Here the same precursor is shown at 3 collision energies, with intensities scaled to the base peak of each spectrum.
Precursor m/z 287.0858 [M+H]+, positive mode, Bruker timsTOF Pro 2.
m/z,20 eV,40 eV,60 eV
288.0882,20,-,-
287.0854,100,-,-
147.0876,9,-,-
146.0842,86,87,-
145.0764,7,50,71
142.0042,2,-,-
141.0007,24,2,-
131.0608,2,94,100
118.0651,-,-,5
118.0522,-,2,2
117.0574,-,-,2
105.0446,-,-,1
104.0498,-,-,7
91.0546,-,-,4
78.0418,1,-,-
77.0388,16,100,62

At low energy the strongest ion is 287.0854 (C15H15N2O2S+), but at high energy 131.0608 (C8H7N2+) outgrows it.
Q: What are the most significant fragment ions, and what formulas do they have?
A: 146.0842 C9H10N2+, 145.0764 C9H9N2+, 141.0007 C6H5O2S+, 131.0608 C8H7N2+, 77.0388 C6H5+
Q: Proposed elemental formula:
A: C15H14N2O2S
Q: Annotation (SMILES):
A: c1(S(=O)(=O)n2cnc3cc(C)c(C)cc32)ccccc1
Q: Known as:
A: 1-(benzenesulfonyl)-5,6-dimethyl-1H-1,3-benzodiazole
